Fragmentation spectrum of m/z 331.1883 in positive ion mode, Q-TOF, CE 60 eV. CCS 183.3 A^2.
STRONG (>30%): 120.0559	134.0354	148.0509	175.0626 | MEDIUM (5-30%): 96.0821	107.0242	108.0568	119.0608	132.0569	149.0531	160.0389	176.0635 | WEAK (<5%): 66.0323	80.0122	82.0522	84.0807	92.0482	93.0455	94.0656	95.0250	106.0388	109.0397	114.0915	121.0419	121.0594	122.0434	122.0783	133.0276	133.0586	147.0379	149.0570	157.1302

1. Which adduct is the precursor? [M+H]+
2. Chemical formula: C16H22N6O2
3. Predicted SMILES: c1(C(=O)N2CCOC3CCN(C)CC32)c[nH]nc1-c1cnn(C)c1
